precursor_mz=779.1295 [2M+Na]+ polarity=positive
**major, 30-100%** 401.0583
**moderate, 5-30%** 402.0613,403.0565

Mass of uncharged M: 378.0695. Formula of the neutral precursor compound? C17H13ClF2N4O2. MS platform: Bruker timsTOF Pro 2. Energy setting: 20 eV. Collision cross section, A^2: 256.6.
